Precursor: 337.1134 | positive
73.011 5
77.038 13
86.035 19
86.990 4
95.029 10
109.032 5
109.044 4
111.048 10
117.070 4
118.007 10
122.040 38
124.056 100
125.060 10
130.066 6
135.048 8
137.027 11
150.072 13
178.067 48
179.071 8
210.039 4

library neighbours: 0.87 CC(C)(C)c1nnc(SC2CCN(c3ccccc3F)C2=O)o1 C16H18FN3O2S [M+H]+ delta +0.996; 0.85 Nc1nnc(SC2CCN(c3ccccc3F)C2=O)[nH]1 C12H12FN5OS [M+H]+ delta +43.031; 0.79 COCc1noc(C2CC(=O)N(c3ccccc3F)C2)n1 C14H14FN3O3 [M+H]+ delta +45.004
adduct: [M+H]+
neutral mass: 336.1056
candidate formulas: C15H17FN4O2S (+1.5 ppm), C11H22F2O7S (+2.1 ppm), C10H17F5N4OS (+5.4 ppm), C15H14F2N4O3 (+8.1 ppm), C11H13FN10S (+9.5 ppm); 83 CHNOPSFCl formulas within 10 ppm
formula: C15H17FN4O2S
diagnostic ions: 109.044 = fluorobenzyl, 77.038 = phenyl
smiles: CCCn1c(O)nnc1SC1CCN(c2ccccc2F)C1=O
name: 1-(2-fluorophenyl)-3-[(5-hydroxy-4-propyl-4H-1,2,4-triazol-3-yl)sulfanyl]pyrrolidin-2-one
instrument: Bruker timsTOF Pro 2
collision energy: 60 eV
ccs: 176.4
